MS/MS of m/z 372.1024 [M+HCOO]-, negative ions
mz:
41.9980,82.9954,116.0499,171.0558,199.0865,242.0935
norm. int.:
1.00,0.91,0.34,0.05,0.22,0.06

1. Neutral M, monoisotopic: 327.1041
2. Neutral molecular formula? C17H17N3O2S
3. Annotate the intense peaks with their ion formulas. 242.0935 C13H12N3O2-, 171.0558 C10H7N2O-, 116.0499 C8H6N-, 82.9954 C4H3S-, 41.9980 CNO-
4. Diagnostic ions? 41.9980 = cyanate
5. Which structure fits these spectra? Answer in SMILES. c1ccc2cc(C(=O)NCCCNC(=O)c3cccs3)[nH]c2c1
6. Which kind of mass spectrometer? Orbitrap ID-X
7. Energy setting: NCE 60
